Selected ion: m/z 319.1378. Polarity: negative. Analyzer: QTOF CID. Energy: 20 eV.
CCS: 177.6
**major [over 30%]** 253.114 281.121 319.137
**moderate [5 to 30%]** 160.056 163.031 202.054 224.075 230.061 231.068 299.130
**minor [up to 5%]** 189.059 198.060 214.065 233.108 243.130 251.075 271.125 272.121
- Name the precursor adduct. [M-H]-
- Formulas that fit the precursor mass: C16H18F2N4O (+0.7 ppm), C13H19F3N4O2 (-2.9 ppm), C9H15F3N10 (+5.5 ppm), C11H24F3N2O3P (-8.1 ppm), C14H26ClN2O2P (+9.5 ppm); 40 CHNOPSFCl formulas within 10 ppm
- What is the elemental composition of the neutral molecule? C16H18F2N4O
- Which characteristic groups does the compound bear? amide, benzene ring, aryl fluoride
- What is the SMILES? n1[nH]nc(C)c1C(=O)N(Cc1cc(F)ccc1F)C1CCCC1
